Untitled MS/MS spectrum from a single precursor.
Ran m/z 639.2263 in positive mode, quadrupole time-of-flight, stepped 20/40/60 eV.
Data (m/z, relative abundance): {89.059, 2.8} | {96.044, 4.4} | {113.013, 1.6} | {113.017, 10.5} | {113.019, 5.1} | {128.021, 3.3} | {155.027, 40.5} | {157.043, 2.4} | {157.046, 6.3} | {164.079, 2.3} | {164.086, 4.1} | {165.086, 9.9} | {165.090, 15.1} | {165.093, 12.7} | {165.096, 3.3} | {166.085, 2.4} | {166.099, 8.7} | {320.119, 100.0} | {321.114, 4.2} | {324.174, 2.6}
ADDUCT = [2M+H]+
FORMULA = C14H17N5O2S
RDBE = 9
SMILES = CC(=O)Nc1nc(CN2CCc3nn(C)c(=O)cc3C2)cs1
